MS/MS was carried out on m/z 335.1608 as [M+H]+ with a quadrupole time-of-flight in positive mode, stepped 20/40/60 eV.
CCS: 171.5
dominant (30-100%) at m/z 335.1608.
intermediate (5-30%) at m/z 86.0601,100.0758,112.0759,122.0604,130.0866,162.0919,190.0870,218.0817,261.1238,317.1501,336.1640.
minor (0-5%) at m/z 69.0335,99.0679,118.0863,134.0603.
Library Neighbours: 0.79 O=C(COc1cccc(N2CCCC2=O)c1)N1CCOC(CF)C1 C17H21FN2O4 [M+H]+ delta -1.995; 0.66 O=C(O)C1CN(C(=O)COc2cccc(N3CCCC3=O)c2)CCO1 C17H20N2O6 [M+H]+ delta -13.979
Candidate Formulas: C17H22N2O5 (+2.0 ppm), C20H21F3O (-2.8 ppm), C14H26N2O5S (-8.1 ppm), C12H20F2N6O3 (-8.9 ppm), C15H21F3N2O3 (+9.3 ppm); 49 CHNOPSFCl formulas within 10 ppm
Formula: C17H22N2O5
Smiles: O=C(COc1cccc(N2CCCC2=O)c1)N1CCOC(CO)C1
